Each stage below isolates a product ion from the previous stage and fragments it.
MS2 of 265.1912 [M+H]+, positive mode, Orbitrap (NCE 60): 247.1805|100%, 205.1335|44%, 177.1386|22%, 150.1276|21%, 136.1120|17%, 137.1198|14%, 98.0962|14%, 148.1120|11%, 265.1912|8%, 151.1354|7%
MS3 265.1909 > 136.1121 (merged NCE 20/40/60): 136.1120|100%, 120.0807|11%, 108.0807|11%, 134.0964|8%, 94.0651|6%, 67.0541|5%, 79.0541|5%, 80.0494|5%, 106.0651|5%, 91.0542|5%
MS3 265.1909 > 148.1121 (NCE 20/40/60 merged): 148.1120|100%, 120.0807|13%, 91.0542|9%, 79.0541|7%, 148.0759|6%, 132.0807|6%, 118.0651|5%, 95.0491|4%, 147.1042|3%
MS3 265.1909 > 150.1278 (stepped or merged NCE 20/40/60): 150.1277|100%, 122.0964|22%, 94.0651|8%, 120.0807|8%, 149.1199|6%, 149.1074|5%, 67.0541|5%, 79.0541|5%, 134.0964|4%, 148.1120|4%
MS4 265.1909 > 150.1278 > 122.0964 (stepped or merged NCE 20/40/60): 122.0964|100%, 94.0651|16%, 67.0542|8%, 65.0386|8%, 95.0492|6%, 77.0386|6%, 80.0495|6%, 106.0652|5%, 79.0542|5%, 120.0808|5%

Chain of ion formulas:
C15H25N2O2+ -(C6H11NO2)-> C9H14N+
C15H25N2O2+ -(C5H11NO2)-> C10H14N+
C15H25N2O2+ -(C5H9NO2)-> C10H16N+ -(C2H4)-> C8H12N+
Question: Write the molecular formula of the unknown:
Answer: C15H24N2O2
Question: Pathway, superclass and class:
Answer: Alkaloids / Lysine alkaloids / Quinolizidine alkaloids
Question: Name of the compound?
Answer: Oxysophoridine
Question: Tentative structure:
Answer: O=C1CCCC2C3CCC[N+]4([O-])CCCC(CN12)C34
Question: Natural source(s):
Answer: Sophora flavescens, Sophora tonkinensis, Sophora alopecuroides, Sophora pachycarpa and others
